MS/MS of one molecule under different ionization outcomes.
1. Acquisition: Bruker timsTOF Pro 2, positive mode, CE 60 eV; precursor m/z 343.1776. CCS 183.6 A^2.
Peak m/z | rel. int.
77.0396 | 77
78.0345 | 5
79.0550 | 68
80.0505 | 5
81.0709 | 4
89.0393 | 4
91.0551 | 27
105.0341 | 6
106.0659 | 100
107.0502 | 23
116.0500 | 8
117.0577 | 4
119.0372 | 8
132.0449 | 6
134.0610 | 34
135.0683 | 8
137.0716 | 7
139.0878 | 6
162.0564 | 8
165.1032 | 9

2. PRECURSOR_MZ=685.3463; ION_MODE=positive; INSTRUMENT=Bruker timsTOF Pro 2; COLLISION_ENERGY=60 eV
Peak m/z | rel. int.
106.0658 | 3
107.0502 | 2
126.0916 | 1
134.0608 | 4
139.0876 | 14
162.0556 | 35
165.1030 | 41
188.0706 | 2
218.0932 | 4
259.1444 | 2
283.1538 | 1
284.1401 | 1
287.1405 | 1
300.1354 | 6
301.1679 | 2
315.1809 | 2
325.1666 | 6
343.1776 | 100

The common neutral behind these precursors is 342.1703 from 343.1776 as [M+H]+; 342.1695 from 685.3463 as [2M+H]+.
Give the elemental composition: C18H22N4O3
Which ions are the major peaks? from the [M+H]+ precursor, 134.0610 C8H8NO+; 107.0502 C7H7O+; 106.0659 C7H8N+; 79.0550 C6H7+; 77.0396 C6H5+
Structure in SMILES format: Cc1nnc(C2CCCN(C(=O)c3cc(C4CC4)[nH]c(=O)c3)C2C)o1
